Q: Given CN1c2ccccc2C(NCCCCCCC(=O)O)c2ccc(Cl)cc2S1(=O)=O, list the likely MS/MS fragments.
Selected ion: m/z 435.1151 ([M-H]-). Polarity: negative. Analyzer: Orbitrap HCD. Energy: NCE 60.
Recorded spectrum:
- above 30% of base peak: 71.0132 / 131.0608 / 142.0866 / 226.0421
- 5-30%: 63.9618 / 96.0813 / 124.0761 / 144.1023
